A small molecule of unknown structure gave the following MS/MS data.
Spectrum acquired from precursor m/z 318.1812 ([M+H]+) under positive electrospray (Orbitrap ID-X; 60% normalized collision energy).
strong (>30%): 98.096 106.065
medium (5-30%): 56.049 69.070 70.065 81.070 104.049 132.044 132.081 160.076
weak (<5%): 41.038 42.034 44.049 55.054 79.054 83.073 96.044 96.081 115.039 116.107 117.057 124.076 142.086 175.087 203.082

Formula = C17H23N3O3
Groups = lactam, alcohol, urea, benzene ring, piperidine
Smiles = CC1(O)CCCN(C(=O)NC2CCN(c3ccccc3)C2=O)C1
